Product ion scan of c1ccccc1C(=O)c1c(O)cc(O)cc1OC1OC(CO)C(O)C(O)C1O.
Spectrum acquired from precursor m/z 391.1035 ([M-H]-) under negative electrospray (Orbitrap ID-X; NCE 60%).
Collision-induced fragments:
229.050 [45] [C13H9O4-] 185.061 [34] [C12H9O2-] 161.061 [19] 151.004 [100] [C7H3O4-] 145.030 [64] 143.050 [23] 107.014 [45] [C6H3O2-] 65.003 [34] [C4HO-]
